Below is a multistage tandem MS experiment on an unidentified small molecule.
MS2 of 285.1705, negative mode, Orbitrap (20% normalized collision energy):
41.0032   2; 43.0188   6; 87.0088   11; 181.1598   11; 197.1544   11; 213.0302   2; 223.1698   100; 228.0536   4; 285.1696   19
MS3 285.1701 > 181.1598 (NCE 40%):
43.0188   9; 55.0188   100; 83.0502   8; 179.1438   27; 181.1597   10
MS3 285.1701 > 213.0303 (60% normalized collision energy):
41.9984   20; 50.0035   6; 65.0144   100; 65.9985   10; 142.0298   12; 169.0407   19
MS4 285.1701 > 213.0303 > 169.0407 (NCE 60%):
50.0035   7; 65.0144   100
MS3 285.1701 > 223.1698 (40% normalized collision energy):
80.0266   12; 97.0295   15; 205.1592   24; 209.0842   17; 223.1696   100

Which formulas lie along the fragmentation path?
C15H25O5- -(C3H4O4)-> C12H21O-
C15H25O5- -(CH2O3)-> C14H23O2-
Adduct: [M-H]-
Formula: C15H26O5
Smiles: C=CCCCCCCCCC(C(=O)O)C(O)CC(=O)O
